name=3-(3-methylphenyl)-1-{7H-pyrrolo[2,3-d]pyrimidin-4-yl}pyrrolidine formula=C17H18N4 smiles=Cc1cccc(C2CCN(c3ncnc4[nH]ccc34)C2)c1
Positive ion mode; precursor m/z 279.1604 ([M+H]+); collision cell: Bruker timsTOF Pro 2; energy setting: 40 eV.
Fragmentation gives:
TALL (30-100%): m/z 147.067 [C7H7N4+]
MEDIUM (5-30%): m/z 105.071 [C8H9+] / 117.071 [C9H9+] / 118.041 [C6H4N3+] / 130.079 [C10H10+] / 145.102 [C11H13+] / 159.067 [C8H7N4+] / 279.161 [C17H19N4+]
SHORT (0-5%): m/z 91.055 [C7H7+] / 115.055 [C9H7+] / 129.070 [C10H9+] / 135.067 [C6H7N4+] / 143.086 [C11H11+] / 173.082 [C9H9N4+] / 251.129 [C15H15N4+]
Collision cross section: 170.6
